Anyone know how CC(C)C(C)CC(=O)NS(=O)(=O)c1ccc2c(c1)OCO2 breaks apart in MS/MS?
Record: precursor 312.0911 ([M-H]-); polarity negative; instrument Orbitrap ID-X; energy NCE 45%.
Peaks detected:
41.9984:685 77.9655:66 91.0191:84 93.0347:632 108.0219:342 108.0457:108 109.0298:653 121.0298:728 128.1085:679 135.0091:70 137.0248:473 156.9969:157 169.9923:56 172.0080:376 184.9920:528 200.0030:997 266.0869:89 284.0977:180 294.0821:77 312.0927:1000
